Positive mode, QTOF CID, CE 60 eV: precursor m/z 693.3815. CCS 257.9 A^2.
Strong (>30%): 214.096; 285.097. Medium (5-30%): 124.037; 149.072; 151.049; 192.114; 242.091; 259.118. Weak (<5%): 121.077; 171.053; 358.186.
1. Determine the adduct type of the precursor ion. [2M+Na]+
2. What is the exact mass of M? 335.1957
3. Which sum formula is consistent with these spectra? C16H25N5O3
4. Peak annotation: 285.097 C12H14N4NaO3+, 242.091 C11H13N3NaO2+, 214.096 C10H13N3NaO+, 192.114 C10H14N3O+, 149.072 C8H9N2O+
5. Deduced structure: Cc1cccc(NC(=O)CN(C)CC(=O)NC(=O)NC(C)(C)C)n1
6. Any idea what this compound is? 2-({2-[(tert-butylcarbamoyl)amino]-2-oxoethyl}(methyl)amino)-N-(6-methylpyridin-2-yl)acetamide
